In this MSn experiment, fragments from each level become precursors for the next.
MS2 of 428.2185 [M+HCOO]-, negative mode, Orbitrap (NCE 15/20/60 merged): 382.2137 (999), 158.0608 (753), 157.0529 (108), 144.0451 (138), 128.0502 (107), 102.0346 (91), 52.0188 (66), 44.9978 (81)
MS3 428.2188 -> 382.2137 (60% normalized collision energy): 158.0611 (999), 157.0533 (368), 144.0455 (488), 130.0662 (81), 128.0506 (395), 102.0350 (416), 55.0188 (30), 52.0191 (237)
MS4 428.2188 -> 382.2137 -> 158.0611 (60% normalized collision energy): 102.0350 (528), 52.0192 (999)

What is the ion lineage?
C23H30N3O5- -(CH2O2)-> C22H28N3O3- -(C12H20N2O2)-> C10H8NO-
Formula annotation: C22H29N3O3. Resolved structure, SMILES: c1ccc2c(c1)c(=O)ccn2CC(=O)NCC1(N2CCOCC2)CCCCC1.
